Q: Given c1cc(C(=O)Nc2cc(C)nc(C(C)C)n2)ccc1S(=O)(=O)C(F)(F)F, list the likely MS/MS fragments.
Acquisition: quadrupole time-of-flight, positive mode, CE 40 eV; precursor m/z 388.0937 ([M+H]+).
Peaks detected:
pk 84.045 6
pk 104.026 4
pk 153.103 55
pk 227.143 11
pk 236.984 3
pk 240.114 3
pk 255.137 100
pk 388.095 4
Collision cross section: 195.9
